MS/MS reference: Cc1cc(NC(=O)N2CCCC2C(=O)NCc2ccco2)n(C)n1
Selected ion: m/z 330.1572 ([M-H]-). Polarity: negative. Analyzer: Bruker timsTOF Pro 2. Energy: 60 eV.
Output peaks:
67.019 / 25 <C4H3O->
79.019 / 9 <C5H3O->
94.030 / 19 <C5H4NO->
96.046 / 52 <C5H6NO->
111.056 / 9 <C5H7N2O->
113.072 / 100 <C5H9N2O->
165.066 / 9 <C8H9N2O2->
193.098 / 12 <C10H13N2O2->
CCS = 180.8
